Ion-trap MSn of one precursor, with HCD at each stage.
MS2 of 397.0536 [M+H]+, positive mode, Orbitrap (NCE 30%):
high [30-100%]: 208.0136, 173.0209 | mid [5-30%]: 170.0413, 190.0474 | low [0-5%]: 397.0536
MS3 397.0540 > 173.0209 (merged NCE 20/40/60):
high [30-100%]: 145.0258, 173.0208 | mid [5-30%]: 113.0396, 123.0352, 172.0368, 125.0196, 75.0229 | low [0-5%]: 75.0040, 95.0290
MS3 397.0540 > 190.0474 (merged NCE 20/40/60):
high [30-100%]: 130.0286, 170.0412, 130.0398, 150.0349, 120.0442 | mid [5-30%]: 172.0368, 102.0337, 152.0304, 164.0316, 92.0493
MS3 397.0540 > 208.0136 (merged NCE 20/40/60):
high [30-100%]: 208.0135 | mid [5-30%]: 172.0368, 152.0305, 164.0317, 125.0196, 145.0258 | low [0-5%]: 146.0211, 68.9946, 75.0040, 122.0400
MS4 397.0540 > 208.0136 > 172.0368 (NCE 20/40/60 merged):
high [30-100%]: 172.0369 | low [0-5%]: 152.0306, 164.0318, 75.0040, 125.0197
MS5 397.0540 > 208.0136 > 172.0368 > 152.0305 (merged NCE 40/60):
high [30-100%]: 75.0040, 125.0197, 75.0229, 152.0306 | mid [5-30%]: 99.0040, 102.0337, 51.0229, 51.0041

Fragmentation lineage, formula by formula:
C16H12ClF6N2O+ -(C8H8ClF3N2)-> C8H4F3O+
C16H12ClF6N2O+ -(C8H5ClF3N)-> C8H7F3NO+
C16H12ClF6N2O+ -(C8H6F3NO)-> C8H6ClF3N+ -(ClH)-> C8H5F3N+ -(FH)-> C8H4F2N+
1. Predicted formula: C16H11ClF6N2O
2. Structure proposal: c1(Cl)cc(C(F)(F)F)cnc1CCNC(=O)c1ccccc1C(F)(F)F
3. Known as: Fluopyram
